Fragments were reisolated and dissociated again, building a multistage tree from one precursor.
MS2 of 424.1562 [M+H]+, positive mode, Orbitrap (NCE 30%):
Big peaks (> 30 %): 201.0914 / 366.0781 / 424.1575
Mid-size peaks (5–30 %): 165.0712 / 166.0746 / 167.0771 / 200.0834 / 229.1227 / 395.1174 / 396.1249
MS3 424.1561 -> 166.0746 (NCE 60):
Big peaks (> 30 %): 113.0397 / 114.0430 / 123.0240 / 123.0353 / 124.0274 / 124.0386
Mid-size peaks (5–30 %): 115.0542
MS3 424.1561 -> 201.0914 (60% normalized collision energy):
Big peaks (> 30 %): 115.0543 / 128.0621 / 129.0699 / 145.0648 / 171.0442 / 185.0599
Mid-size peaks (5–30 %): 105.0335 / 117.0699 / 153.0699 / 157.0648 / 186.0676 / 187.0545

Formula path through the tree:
C24H23FNO5+ -(C11H10FNO3)-> C13H13O2+
- Neutral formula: C24H22FNO5
- SMILES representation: CCOc1c2c(c(OCC)c3ccccc13)C(=O)N(c1ccc(CC(=O)O)c(F)c1)C2
